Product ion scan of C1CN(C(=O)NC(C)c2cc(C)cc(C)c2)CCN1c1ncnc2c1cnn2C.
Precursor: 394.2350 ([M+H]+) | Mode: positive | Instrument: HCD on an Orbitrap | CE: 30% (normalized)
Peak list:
MEDIUM	167.1542 176.0931 [C8H10N5+] 245.1144 [C11H13N6O+] 262.1410 [C11H16N7O+]
TALL	133.1010 [C10H13+] 219.1352 [C10H15N6+]
